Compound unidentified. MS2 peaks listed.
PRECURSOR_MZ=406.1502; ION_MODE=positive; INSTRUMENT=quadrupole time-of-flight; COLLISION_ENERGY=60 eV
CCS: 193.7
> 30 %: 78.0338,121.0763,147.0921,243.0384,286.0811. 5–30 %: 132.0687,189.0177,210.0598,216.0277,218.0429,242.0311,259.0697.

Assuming [M+H]+, what neutral mass results? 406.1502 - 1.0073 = 405.1429 Da.
formula_candidates=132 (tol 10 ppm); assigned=C22H20FN5S; error=+1.4 ppm; rdbe=15
Sub-formulas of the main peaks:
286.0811 C15H13FN3S+, loss of C7H8N2
243.0384 C13H8FN2S+, loss of C9H13N3
147.0921 C9H11N2+, loss of C13H10FN3S
121.0763 C7H9N2+, loss of C15H12FN3S
78.0338 C5H4N+, loss of C17H17FN4S
Annotated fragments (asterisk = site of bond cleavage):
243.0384 *c1ncnc2sc(C)c(-c3ccc(F)cc3)c12
147.0921 *CCN(CC*)c1ccccn1
78.0338 *c1ccccn1
Match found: C22H20FN5S / Cc1sc2ncnc(N3CCN(c4ccccn4)CC3)c2c1-c1ccc(F)cc1
